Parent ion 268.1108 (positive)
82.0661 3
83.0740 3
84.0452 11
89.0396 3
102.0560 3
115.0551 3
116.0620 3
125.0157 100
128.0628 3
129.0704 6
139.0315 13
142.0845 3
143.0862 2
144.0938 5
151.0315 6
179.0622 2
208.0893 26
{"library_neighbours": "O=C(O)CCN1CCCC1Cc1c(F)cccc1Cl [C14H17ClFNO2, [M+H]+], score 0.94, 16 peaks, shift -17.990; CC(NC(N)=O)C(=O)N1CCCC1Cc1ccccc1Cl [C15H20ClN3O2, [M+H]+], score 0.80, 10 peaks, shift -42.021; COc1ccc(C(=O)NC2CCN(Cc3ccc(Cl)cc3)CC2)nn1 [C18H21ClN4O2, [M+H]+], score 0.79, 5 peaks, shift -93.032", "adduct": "[M+H]+", "neutral_mass": "267.1026", "candidate_formulas": "C11H19ClFNO3 (-0.8 ppm), C9H15F2N3O4 (+1.7 ppm), C14H18ClNO2 (+3.4 ppm), C7H12F3N7O (-7.6 ppm), C17H14FNO (-9.1 ppm); 21 CHNOPSFCl formulas within 10 ppm", "formula": "C14H18ClNO2", "fragments": "208.0893 C12H15ClN+, 151.0315 C9H8Cl+, 144.0938 C11H12+, 139.0315 C8H8Cl+, 129.0704 C10H9+, 125.0157 C7H6Cl+, 116.0620 C9H8+, 84.0452 C4H6NO+", "diagnostic_ions": "125.0157 = chlorobenzyl", "rdbe": "6", "smiles": "O=C(O)CCN1CCCC1Cc1ccccc1Cl", "name": "3-{2-[(2-chlorophenyl)methyl]pyrrolidin-1-yl}propanoic acid", "instrument": "Bruker timsTOF Pro 2", "collision_energy": "40 eV"}
